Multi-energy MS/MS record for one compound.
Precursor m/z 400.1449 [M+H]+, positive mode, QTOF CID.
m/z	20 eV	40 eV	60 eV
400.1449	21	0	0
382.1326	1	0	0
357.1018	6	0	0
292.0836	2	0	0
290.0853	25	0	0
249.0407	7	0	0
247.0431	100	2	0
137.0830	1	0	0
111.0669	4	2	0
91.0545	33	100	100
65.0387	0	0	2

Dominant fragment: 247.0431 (C13H11O3S+) at low energy, 91.0545 (C7H7+) at high energy.
1. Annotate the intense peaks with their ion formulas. 290.0853 C15H16NO3S+, 247.0431 C13H11O3S+, 91.0545 C7H7+
2. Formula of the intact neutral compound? C19H21N5O3S
3. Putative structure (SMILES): C(C)(NS(=O)(=O)c1ccc(OCc2ccccc2)cc1)c1nnnn1C1CC1
